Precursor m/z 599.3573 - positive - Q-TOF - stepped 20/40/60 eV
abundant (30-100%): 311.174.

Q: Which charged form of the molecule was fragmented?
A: [2M+Na]+
Q: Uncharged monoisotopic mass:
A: 288.1838
Q: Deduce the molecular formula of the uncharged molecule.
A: C17H24N2O2
Q: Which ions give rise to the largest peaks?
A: 311.174 C17H24N2NaO2+
